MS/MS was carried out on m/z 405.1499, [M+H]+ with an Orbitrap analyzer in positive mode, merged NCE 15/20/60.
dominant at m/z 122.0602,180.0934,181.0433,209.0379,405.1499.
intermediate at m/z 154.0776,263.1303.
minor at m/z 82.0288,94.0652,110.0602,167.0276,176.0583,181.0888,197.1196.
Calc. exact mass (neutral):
404.1431
Molecular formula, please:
C18H21FN6O2S
What's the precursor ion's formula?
C18H22FN6O2S+
Peak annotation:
263.1303 C13H16FN4O+, 209.0379 C9H9N2O2S+, 181.0433 C8H9N2OS+, 180.0934 C9H11FN3+, 122.0602 C7H8NO+
Candidate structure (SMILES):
Cc1ncnc(N2CCN(C(=O)CC3CSc4ncc(C)c(=O)n43)CC2)c1F
